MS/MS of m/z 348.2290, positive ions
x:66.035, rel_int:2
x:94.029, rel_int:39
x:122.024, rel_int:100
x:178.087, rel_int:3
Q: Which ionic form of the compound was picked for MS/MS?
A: [M+H]+
Q: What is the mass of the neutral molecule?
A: 347.2209
Q: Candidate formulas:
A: C19H29N3O3 (+2.4 ppm), C13H30N7O2P (+5.4 ppm), C14H29F4N3O2 (+6.1 ppm), C16H33N3O3S (-7.3 ppm), C17H28F3N3O (+9.4 ppm); 19 CHNOPSFCl formulas within 10 ppm
Q: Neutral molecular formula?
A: C19H29N3O3
Q: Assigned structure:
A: CC(C)Cn1cccc(C(=O)N2CC(=O)N(C(C)C)C(C)(C)C2)c1=O
Q: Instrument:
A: Bruker timsTOF Pro 2
Q: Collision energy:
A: 60 eV
Q: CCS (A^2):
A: 187.3
